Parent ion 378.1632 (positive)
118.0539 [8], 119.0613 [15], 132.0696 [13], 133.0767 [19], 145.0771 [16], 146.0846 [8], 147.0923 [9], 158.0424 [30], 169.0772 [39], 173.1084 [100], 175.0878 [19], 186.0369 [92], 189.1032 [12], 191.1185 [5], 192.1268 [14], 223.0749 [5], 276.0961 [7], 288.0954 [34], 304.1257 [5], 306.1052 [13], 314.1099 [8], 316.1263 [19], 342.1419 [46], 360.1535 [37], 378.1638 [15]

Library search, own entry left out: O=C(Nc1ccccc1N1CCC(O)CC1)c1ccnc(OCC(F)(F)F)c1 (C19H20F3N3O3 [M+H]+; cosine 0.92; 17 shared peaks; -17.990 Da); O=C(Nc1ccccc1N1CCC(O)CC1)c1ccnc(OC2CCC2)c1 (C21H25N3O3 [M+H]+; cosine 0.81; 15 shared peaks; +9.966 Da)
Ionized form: [M+H]+
What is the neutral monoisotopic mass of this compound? 377.1551
Suggest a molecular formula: C19H21F2N3O3
Identify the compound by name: 2-(2,2-difluoroethoxy)-N-[2-(4-hydroxypiperidin-1-yl)phenyl]pyridine-4-carboxamide
What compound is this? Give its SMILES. O=C(Nc1ccccc1N1CCC(O)CC1)c1ccnc(OCC(F)F)c1
Which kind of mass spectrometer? Bruker timsTOF Pro 2
Which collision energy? 40 eV
Collision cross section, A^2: 193.4
